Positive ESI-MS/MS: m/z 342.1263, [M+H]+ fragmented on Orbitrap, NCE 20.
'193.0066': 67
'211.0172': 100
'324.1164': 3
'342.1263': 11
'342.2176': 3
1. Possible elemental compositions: C12H22Cl2FN5O (+1.4 ppm), C18H19N3O2S (-2.3 ppm), C10H21ClFN7OS (-3.1 ppm); 36 CHNOPSFCl formulas within 5 ppm
2. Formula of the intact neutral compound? C18H19N3O2S
3. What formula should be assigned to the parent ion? C18H20N3O2S+
4. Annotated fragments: 193.0066 C8H5N2O2S+
5. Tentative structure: CCCCc1ccc(NC(=O)c2cnc3scc(C)n3c2=O)cc1
